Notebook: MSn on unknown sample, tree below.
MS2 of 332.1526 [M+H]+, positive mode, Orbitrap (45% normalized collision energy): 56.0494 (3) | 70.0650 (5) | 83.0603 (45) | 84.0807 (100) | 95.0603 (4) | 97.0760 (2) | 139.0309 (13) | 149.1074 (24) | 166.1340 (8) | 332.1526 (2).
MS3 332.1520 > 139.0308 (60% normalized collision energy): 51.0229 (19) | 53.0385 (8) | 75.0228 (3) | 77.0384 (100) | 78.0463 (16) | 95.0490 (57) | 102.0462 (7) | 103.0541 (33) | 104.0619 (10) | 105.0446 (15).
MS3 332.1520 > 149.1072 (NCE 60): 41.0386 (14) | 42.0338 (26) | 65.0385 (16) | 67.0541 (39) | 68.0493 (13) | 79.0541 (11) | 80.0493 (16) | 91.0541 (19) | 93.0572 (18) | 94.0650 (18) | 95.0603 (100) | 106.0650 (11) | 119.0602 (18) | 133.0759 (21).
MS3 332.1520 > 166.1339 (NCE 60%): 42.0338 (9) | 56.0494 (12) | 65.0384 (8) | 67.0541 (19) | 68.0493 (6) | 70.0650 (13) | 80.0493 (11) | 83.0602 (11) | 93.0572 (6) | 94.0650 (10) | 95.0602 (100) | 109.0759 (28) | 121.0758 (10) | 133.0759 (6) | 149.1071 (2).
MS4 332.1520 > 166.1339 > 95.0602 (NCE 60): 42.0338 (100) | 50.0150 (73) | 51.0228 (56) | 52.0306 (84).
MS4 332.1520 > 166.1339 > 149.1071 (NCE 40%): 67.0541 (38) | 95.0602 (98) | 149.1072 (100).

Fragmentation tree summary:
C18H23ClN3O+ -(C10H15N3O)-> C8H8Cl+
C18H23ClN3O+ -(C9H10ClNO)-> C9H13N2+
C18H23ClN3O+ -(C9H7ClO)-> C9H16N3+ -(C4H9N)-> C5H7N2+
C18H23ClN3O+ -(C9H7ClO)-> C9H16N3+ -(H3N)-> C9H13N2+
{"formula": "C18H22ClN3O", "smiles": "Cn1nccc1C1CCCCN1C(=O)CCc1cccc(Cl)c1"}
